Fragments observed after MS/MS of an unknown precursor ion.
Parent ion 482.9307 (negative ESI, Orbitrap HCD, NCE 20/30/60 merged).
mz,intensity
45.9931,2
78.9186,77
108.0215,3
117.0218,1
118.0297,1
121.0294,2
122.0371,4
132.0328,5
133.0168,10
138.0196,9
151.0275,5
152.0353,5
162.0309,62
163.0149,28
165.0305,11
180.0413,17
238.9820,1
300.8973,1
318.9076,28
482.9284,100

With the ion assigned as [M-H]-, the free molecule has mass 482.9307 + 1.0073 = 483.9380.
Elemental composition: C16H14Br2N4O4, -0.4 ppm, RDBE 11.
Peak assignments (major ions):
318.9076 C9H9Br2N2O-, loss of C7H4N2O3
180.0413 C7H6N3O3-, loss of C9H7Br2NO
165.0305 C7H5N2O3-, loss of C9H8Br2N2O
163.0149 C7H3N2O3-, loss of C9H10Br2N2O
162.0309 C7H4N3O2-, loss of C9H9Br2NO2
133.0168 C7H3NO2-, loss of C9H10Br2N3O2
78.9186 Br-, loss of C16H13BrN4O4; bromide
Annotation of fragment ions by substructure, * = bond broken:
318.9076 *NC(=O)CNc1cc(Br)c(C)c(Br)c1
180.0413 *NN=Cc1cc([N+](=O)[O-])ccc1O
165.0305 *N=Cc1cc([N+](=O)[O-])ccc1O
163.0149 *N=Cc1cc([N+](=O)[O-])ccc1O
Taken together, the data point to L67 (C16H14Br2N4O4; Cc1c(Br)cc(NCC(=O)NN=Cc2cc([N+](=O)[O-])ccc2O)cc1Br).
Stereoisomers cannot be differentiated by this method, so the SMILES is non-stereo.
